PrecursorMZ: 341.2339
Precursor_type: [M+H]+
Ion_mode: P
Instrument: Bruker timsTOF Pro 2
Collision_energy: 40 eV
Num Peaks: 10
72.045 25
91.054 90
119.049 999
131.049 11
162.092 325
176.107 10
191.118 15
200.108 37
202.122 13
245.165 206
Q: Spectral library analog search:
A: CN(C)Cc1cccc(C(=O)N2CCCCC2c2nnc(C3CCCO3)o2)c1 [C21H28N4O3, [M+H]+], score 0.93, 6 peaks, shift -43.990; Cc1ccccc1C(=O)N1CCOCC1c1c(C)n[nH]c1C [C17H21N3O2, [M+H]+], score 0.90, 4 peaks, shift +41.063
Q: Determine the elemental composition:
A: C20H28N4O
Q: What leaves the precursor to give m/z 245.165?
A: C5H8N2
Q: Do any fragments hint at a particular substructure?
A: 91.054 = benzyl/tropylium
Q: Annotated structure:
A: Cc1cc(C)n(CC2CCCN2Cc2cccc(C(=O)N(C)C)c2)n1
